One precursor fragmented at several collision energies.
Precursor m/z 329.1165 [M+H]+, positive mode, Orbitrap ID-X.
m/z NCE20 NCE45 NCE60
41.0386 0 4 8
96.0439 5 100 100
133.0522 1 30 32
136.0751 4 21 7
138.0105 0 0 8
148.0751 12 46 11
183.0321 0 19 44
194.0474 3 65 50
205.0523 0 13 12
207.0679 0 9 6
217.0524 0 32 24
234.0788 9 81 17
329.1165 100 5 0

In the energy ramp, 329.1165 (C17H18ClN4O+) starts as the base peak and 96.0439 (C5H6NO+) ends as it.
Major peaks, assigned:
234.0788 C12H13ClN3+, 217.0524 C12H10ClN2+, 205.0523 C11H10ClN2+, 194.0474 C9H9ClN3+, 148.0751 C9H10NO+, 136.0751 C8H10NO+, 96.0439 C5H6NO+
Top-ranked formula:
C17H17ClN4O
Identify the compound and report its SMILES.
Cc1nc(N2CC(COc3cccnc3)C2)c(C#N)c(C)c1Cl
